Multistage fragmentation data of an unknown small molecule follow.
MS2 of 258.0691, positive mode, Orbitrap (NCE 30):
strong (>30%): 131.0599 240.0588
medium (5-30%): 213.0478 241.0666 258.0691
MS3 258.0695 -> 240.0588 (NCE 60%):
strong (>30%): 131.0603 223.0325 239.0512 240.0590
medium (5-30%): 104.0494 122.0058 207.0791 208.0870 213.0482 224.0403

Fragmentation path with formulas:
C13H12N3OS+ -(H2O)-> C13H10N3S+
Give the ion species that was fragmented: [M+H]+
Identify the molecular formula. C13H11N3OS
Predicted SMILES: ON=C(Cc1nc2ccccc2[nH]1)c1cccs1
